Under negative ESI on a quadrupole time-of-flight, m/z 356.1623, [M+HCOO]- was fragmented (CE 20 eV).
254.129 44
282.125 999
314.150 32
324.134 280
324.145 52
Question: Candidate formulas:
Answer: C10H23ClFN7O (+1.4 ppm), C18H21N3O2 (+2.3 ppm), C8H19F2N9O2 (+3.6 ppm), C15H25ClF3N (+4.3 ppm), C11H26FN5S2 (+8.8 ppm); 25 CHNOPSFCl formulas within 10 ppm
Question: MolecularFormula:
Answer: C18H21N3O2
Question: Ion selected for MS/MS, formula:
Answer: C19H22N3O4-
Question: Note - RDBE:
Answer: 10
Question: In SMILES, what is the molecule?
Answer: CC(=O)Nc1c[nH]c(C)c1C(=O)NC1CC(c2ccccc2)C1
